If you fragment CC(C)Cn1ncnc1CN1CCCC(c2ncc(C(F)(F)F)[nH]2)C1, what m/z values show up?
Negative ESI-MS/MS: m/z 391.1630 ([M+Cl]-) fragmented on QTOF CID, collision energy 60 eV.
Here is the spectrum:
97.077: 409, 148.026: 140, 161.033: 847, 187.047: 156, 203.081: 115, 218.092: 140, 230.090: 1000, 355.187: 86
Collision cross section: 270.3
